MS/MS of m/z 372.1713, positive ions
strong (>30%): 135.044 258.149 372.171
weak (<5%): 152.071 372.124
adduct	[M+H]+
formula	C20H22FN3O3
fragments	258.149 C16H20NO2+, 135.044 C8H7O2+
smiles	COc1ccccc1C(=O)N1CC2CCCC2(COc2ncc(F)cn2)C1
name	5-fluoro-2-{[2-(2-methoxybenzoyl)-octahydrocyclopenta[c]pyrrol-3a-yl]methoxy}pyrimidine
instrument	Orbitrap ID-X
collision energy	NCE 20
